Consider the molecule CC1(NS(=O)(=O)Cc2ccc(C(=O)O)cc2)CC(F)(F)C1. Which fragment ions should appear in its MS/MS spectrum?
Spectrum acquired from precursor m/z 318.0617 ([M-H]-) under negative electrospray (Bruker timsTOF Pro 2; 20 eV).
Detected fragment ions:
>30%: 278.049 | 5-30%: 170.098 214.088 318.062 | <5%: 134.037 184.026
CCS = 232.1
